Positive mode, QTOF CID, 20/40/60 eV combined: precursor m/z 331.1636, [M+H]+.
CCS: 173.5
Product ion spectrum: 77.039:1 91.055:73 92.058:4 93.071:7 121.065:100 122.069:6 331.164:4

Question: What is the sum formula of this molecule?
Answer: C16H21F3N2O2
Question: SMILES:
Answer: COc1ccccc1CNC1CCC(C(F)(F)F)N(C(C)=O)C1
Question: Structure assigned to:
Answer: 1-(5-{[(2-methoxyphenyl)methyl]amino}-2-(trifluoromethyl)piperidin-1-yl)ethan-1-one
